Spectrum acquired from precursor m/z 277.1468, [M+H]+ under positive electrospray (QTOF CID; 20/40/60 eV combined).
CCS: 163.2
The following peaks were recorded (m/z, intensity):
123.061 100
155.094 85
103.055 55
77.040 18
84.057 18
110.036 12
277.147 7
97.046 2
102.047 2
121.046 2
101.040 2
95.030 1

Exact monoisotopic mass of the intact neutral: 276.1386. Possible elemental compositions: C14H17FN4O (+3.2 ppm), C14H25FS2 (+4.9 ppm), C9H20N6O2S (+9.7 ppm); 17 CHNOPSFCl formulas within 10 ppm. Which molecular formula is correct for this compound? C14H17FN4O. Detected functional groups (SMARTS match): urea, benzene ring, pyrazole, aryl fluoride. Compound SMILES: CCN(C(=O)Nc1cn[nH]c1)C(C)c1ccc(F)cc1. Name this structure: 1-ethyl-1-[1-(4-fluorophenyl)ethyl]-3-(1H-pyrazol-4-yl)urea.
